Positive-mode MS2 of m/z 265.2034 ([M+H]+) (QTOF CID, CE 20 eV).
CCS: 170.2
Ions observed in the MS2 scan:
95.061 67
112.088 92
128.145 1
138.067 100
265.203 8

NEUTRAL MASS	264.1950
PRECURSOR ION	C14H25N4O+
FRAGMENTS	138.067 C6H8N3O+; 112.088 C5H10N3+; 95.061 C5H7N2+
FORMULA	C14H24N4O
RDBE	5
GROUPS	urea, imidazole
SMILES	CC(NC(=O)NCc1nccn1C)C1CCCCC1
